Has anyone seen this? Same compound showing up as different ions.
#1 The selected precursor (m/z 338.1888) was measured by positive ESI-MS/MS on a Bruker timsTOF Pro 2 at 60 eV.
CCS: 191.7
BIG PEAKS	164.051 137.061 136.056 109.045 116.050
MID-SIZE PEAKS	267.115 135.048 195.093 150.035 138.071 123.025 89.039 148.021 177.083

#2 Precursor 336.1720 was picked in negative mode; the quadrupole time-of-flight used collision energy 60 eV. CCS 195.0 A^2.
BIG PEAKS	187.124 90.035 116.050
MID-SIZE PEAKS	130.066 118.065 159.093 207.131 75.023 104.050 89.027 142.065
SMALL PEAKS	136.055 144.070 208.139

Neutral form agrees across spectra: 337.1815 from 338.1888 as [M+H]+, 337.1793 from 336.1720 as [M-H]-.
Q: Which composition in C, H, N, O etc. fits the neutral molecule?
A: C17H24FN3O3
Q: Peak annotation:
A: from the [M-H]- precursor, 187.124 C12H15N2-, 130.066 C9H8N-, 118.065 C8H8N-, 116.050 C8H6N-, 90.035 C6H4N-
Q: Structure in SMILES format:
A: CCN1CCN(c2ccc(C(=O)N(C)CCC(=O)O)cc2F)CC1
